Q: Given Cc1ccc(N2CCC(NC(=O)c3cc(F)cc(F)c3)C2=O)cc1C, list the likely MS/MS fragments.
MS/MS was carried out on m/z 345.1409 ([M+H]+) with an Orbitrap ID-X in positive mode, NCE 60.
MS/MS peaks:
Big peaks, > 30 %	141.0143 [C7H3F2O+],134.0961 [C9H12N+],146.0598 [C9H8NO+],188.1068 [C12H14NO+],160.1119 [C11H14N+],132.0805 [C9H10N+]
Mid-size peaks, 5–30 %	145.0883 [C10H11N+],141.0258,138.9942,160.0755 [C10H10NO+],105.0696 [C8H9+],146.0961 [C10H12N+],144.0805 [C10H10N+],131.0300,131.0727 [C9H9N+],41.0385 [C3H5+]
